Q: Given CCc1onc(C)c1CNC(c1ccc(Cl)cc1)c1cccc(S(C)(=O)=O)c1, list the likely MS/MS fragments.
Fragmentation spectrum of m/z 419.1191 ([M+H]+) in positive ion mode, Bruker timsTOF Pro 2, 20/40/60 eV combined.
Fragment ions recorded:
ABUNDANT: 279.025 419.119 124.076 165.070 96.081
LESS ABUNDANT: 81.058 80.050 243.048 200.040 79.055
LOW ABUNDANCE: 164.063 77.039 294.035 94.066 68.050
CCS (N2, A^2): 193.7
